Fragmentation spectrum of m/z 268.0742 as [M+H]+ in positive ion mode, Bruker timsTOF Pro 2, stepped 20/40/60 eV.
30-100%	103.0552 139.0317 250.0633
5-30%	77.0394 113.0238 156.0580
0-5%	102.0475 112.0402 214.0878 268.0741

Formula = C13H14ClNO3
Smiles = O=C(O)C1CC1C(=O)NCCc1ccccc1Cl
